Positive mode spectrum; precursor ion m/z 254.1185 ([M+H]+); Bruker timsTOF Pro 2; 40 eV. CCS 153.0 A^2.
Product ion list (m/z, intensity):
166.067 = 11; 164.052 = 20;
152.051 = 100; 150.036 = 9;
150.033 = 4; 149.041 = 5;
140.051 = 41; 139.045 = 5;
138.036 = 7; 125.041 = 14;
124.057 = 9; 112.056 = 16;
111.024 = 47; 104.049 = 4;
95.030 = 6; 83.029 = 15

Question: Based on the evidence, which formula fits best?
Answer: C13H16FNO3
Question: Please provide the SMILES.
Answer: C1CC1COc1cc(F)ccc1NC(=O)COC
